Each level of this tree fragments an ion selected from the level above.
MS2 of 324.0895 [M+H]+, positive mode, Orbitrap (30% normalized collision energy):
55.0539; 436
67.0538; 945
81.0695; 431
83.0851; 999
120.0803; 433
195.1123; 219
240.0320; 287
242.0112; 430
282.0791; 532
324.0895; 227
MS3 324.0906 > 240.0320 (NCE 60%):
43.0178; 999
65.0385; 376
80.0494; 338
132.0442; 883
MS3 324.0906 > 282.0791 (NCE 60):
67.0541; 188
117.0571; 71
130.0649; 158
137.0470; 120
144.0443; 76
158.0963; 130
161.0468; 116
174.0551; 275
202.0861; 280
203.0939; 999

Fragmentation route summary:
C15H18NO5S+ -(C5H8O)-> C10H10NO4S+
C15H18NO5S+ -(C2H2O)-> C13H16NO4S+
FORMULA: C15H17NO5S
SMILES: O=S(C)(=O)c1cc(NC(=O)CC2C=CCC2)cc(C(=O)O)c1
